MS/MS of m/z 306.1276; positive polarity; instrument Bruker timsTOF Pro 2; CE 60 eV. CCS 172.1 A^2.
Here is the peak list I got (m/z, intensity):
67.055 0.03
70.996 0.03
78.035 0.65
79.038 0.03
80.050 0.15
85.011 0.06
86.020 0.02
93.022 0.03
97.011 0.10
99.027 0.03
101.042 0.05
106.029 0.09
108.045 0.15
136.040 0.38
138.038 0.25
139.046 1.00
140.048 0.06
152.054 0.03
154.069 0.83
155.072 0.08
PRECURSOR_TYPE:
[M+H]+
Enter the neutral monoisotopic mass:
305.1198
PRECURSOR_FORMULA:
C15H20N3O2S+
What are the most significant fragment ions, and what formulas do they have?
154.069 C8H12NS+, 139.046 C7H9NS+, 138.038 C7H8NS+, 136.040 C7H6NO2+, 108.045 C6H6NO+, 97.011 C5H5S+, 80.050 C5H6N+, 78.035 C5H4N+
Loss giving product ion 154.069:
C7H8N2O2
Which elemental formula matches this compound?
C15H19N3O2S
What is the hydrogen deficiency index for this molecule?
8
Present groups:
amide, methoxy, pyridine, thiazole
What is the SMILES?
CCc1nc(CCNC(=O)c2cccnc2OC)sc1C
Compound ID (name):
N-[2-(4-ethyl-5-methyl-1,3-thiazol-2-yl)ethyl]-2-methoxypyridine-3-carboxamide
